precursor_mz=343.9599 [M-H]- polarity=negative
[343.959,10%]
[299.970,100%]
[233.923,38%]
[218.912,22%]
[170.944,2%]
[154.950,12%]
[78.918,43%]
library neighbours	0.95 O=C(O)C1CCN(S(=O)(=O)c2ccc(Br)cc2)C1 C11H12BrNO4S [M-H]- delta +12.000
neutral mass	344.9670
formula	C12H12BrNO4S
fragments	299.970 C11H11BrNO2S-, 233.923 C6H5BrNO2S-, 218.912 C6H4BrO2S-, 154.950 C6H4Br-, 78.918 Br-
diagnostic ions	78.918 = bromide
groups	carboxylic acid, sulfonamide, benzene ring, aryl bromide
smiles	O=C(O)c1ccc(S(=O)(=O)NC2CC=CC2)c(Br)c1
instrument	Bruker timsTOF Pro 2
collision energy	20/40/60 eV combined
ccs	168.1
